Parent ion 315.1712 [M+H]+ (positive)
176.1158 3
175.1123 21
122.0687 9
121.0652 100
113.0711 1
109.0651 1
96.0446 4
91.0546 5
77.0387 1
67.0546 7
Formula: C18H22N2O3. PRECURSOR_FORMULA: C18H23N2O3+. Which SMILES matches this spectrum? COc1cccc(C2(C(=O)NCc3cc(C)no3)CCCC2)c1. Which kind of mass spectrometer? Bruker timsTOF Pro 2. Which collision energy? 40 eV. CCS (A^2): 177.9.
